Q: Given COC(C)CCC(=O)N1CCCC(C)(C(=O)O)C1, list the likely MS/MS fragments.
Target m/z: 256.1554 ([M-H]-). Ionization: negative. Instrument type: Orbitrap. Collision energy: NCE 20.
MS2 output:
above 30% of base peak: 142.0868	256.1550
5-30%: 180.1389	212.1651
